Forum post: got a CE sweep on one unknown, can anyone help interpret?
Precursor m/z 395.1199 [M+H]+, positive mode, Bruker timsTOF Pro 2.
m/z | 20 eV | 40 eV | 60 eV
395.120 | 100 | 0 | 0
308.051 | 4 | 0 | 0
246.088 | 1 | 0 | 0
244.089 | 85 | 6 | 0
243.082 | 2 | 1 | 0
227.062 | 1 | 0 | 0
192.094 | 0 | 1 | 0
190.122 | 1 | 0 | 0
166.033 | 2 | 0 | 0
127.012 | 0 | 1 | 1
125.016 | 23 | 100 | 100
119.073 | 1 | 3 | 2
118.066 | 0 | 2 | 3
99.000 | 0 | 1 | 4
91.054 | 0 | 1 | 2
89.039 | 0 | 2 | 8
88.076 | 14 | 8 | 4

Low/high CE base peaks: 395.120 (C19H24ClN2O3S+) / 125.016 (C7H6Cl+).
FRAGMENTS: 125.016 C7H6Cl+, 88.076 C4H10NO+
FORMULA: C19H23ClN2O3S
SMILES: c1cccc(C(CNS(=O)(=O)Cc2cccc(Cl)c2)N2CCOCC2)c1
